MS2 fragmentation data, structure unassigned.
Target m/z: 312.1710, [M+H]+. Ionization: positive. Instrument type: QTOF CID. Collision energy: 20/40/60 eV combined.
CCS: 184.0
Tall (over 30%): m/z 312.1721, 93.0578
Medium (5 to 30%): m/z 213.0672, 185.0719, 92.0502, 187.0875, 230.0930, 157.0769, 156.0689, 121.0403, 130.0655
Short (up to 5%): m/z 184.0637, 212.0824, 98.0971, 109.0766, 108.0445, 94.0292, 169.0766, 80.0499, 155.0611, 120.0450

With [M+H]+ as the ion type, we get M = 312.1710 - 1.0073 = 311.1637.
My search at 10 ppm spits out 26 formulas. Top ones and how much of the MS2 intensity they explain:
C9H23FN7O2P +0.8 ppm, 65%
C18H21N3O2 +1.1 ppm, 88%
C8H19F2N9O2 +2.4 ppm, 67%
C11H18FN9O +6.1 ppm, 66%
Taking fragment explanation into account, C18H21N3O2 ranks highest (+1.1 ppm; RDBE 10).
Fragment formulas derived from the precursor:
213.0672 C12H9N2O2+, loss of C6H13N
187.0875 C11H11N2O+, loss of C7H11NO
185.0719 C11H9N2O+, loss of C7H13NO
93.0578 C6H7N+, loss of C12H15N2O2
92.0502 C6H6N+, loss of C12H16N2O2
Substructures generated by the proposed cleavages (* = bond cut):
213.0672 *C(=O)c1ncccc1OCc1ccncc1
187.0875 *c1ncccc1OCc1ccncc1
185.0719 *c1ncccc1OCc1ccncc1
93.0578 *Cc1ccncc1
Annotation: C1CCC(NC(=O)c2ncccc2OCc2ccncc2)CC1, C18H21N3O2
